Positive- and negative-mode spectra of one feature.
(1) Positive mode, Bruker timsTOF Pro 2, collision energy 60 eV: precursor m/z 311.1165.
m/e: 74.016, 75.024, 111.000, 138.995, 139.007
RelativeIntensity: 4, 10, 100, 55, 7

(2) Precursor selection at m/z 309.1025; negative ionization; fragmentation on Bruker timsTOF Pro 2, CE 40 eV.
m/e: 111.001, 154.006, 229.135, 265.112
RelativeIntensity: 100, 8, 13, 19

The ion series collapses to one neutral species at 310.1092 from 311.1165 as [M+H]+, 310.1098 from 309.1025 as [M-H]-.
Formula: C15H19ClN2O3
Fragments: from the [M+H]+ precursor, 138.995 C7H4ClO+, 111.000 C6H4Cl+, 75.024 C6H3+, 74.016 C6H2+
Smiles: CC(C(=O)O)N1CCCN(C(=O)c2ccc(Cl)cc2)CC1
